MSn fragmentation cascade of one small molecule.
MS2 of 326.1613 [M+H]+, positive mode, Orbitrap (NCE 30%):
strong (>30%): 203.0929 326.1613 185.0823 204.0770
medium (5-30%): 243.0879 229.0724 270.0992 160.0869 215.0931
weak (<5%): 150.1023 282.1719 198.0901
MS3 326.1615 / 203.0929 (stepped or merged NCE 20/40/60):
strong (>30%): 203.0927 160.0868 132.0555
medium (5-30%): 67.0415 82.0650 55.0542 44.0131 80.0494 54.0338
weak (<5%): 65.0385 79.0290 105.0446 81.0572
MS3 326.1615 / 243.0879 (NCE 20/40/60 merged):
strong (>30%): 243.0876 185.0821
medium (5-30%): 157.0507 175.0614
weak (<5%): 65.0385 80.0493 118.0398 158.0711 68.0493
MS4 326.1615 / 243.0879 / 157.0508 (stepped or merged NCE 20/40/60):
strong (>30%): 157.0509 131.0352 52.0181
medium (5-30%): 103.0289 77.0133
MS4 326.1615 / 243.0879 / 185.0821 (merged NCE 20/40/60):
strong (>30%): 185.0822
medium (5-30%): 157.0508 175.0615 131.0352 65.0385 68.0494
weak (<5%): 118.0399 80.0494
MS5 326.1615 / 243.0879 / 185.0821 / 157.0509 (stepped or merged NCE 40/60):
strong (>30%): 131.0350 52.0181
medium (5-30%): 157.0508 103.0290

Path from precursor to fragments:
C17H20N5O2+, minus C7H9NO gives C10H11N4O+
1. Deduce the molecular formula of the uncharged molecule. C17H19N5O2
2. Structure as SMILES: CC(C)(C)c1cc(NC(=O)c2ccc3nc(C4CC4)cn3n2)on1
